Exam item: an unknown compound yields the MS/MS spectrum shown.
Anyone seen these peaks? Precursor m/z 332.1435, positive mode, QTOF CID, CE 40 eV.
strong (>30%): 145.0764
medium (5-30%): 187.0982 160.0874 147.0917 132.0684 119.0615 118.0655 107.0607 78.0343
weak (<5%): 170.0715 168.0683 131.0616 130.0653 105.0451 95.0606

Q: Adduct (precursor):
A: [M+H]+
Q: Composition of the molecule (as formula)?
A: C15H15F2N7
Q: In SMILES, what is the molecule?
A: FC(F)c1nnc2ccc(NC3CCN(c4ccccn4)C3)nn12
